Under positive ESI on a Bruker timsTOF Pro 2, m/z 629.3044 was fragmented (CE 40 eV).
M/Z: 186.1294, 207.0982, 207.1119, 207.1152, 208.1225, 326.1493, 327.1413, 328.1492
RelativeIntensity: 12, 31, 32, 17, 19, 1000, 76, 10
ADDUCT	[2M+Na]+
FORMULA	C16H21N3O3
PRECURSOR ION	C32H42N6NaO6+
SMILES	CC(=O)NCC1CN(C(C)c2nc3ccccc3o2)CCO1
